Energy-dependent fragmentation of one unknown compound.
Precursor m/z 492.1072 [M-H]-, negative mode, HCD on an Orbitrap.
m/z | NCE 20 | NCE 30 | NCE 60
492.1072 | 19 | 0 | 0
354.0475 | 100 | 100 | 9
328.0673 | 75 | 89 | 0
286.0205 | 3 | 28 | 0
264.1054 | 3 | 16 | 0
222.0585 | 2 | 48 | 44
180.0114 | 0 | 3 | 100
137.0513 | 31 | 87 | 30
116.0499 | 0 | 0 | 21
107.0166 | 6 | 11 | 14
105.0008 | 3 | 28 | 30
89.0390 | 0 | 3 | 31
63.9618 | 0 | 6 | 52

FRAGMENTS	354.0475 C15H16NO5S2-; 328.0673 C14H18NO4S2-; 286.0205 C11H12NO4S2-; 222.0585 C11H12NO2S-; 107.0166 C3H7O2S-; 89.0390 C7H5-; 63.9618 O2S-
FORMULA	C22H24FN3O5S2
SMILES	CCCS(=O)(=O)c1c(S(=O)(=O)CCC)c2ccccn2c1C(=O)NN=Cc1cccc(F)c1
